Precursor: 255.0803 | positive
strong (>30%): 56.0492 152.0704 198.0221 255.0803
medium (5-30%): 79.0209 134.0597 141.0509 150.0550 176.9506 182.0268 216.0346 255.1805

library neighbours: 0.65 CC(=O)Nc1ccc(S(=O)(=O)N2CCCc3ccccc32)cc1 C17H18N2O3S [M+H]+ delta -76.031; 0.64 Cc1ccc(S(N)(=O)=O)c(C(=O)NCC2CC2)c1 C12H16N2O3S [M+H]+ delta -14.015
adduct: [M+H]+
candidate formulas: C11H14N2O3S (+2.0 ppm), C6H9F3N6O2 (-3.5 ppm), C9H19O4PS (-4.5 ppm); 12 CHNOPSFCl formulas within 5 ppm
formula: C11H14N2O3S
fragments: 198.0221 C8H8NO3S+, 182.0268 C8H8NO2S+, 134.0597 C8H8NO+, 56.0492 C3H6N+
smiles: Cc1ccc(S(=O)(=O)NC2CC2)cc1C(N)=O
instrument: Orbitrap ID-X
collision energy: NCE 15
